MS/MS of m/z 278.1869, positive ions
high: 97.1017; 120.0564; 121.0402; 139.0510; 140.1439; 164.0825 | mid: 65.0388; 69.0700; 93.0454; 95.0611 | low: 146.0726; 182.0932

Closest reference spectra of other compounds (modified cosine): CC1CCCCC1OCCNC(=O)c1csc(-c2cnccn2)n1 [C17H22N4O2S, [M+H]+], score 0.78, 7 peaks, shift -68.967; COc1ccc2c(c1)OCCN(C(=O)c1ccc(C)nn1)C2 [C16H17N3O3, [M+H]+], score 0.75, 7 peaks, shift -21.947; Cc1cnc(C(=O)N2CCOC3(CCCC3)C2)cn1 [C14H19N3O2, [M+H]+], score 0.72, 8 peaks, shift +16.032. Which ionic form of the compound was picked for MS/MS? [M+H]+. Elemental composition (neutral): C15H23N3O2. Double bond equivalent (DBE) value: 6. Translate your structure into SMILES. Cc1ccc(C(=O)N(CCO)CC2CCCCC2)nn1. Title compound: N-(cyclohexylmethyl)-N-(2-hydroxyethyl)-6-methylpyridazine-3-carboxamide. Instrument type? Bruker timsTOF Pro 2. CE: 40 eV. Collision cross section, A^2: 169.9.
